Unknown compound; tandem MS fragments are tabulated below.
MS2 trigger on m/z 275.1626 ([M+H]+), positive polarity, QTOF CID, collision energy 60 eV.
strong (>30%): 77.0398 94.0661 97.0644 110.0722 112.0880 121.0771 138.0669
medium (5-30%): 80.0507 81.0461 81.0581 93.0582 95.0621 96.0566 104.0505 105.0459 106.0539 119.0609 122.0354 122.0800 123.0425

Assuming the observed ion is [M+H]+, M is 275.1626 - 1.0073 = 274.1553 Da.
10 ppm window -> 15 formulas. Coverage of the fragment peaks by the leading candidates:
C10H19FN6O2 -0.1 ppm, 91%
C11H23N4O2P -2.0 ppm, 91%
C13H18N6O +4.1 ppm, 99%
Fragment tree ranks C13H18N6O first (+4.1 ppm, RDBE 8).
How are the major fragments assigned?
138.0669 C6H8N3O+, loss of C7H11N3
121.0771 C7H9N2+, loss of C6H10N4O
112.0880 C5H10N3+, loss of C8H9N3O
110.0722 C5H8N3+, loss of C8H11N3O
94.0661 C6H8N+, loss of C7H11N5O
81.0461 C4H5N2+, loss of C9H14N4O
80.0507 C5H6N+, loss of C8H13N5O
Structure: Cc1cc(NC(=O)NC2CCc3[nH]ncc3C2)nn1C (C13H18N6O).
